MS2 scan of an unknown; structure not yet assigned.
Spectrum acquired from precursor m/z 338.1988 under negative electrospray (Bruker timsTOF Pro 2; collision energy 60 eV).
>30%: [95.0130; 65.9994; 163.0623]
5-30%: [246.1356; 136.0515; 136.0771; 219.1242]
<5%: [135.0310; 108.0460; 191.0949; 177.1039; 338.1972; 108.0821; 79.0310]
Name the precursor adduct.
[M-H]-
Determine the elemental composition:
C19H25N5O
SMILES:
O=C(c1c[nH]nn1)N1CCCC1C1CCN(Cc2ccccc2)CC1
